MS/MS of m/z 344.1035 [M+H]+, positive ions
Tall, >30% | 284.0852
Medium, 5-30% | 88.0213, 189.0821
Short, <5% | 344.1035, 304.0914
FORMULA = C15H16F3N3OS
SMILES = C(=O)(NCCc1c(C(F)(F)F)[nH]c2ccccc12)C1CSCN1
INSTRUMENT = Orbitrap ID-X
COLLISION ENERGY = NCE 15%
